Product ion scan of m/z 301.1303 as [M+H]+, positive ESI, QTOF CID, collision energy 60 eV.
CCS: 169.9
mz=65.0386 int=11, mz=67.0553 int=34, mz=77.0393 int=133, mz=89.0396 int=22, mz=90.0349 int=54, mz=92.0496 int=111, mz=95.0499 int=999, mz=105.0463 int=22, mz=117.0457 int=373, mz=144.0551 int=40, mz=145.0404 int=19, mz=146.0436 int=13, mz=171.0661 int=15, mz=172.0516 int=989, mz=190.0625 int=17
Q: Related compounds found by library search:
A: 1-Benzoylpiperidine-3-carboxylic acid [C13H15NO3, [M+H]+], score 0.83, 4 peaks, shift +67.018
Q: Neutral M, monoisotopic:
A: 300.1222
Q: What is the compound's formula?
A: C15H16N4O3
Q: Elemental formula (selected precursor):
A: C15H17N4O3+
Q: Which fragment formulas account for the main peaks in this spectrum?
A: 172.0516 C9H6N3O+, 95.0499 C6H7O+, 77.0393 C6H5+
Q: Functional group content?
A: carboxylic acid; amide; benzene ring
Q: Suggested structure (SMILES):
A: O=C(NC1CCCC1C(=O)O)c1ncn(-c2ccccc2)n1
